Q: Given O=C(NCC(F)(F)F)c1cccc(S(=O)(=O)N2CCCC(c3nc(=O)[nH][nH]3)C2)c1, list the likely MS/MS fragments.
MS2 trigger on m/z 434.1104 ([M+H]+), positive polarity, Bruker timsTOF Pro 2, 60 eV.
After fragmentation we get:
[105.034,1000]
[121.029,392]
[77.040,312]
[168.996,302]
[104.026,159]
[93.034,152]
[167.093,135] [C7H11N4O+]
[120.021,130]
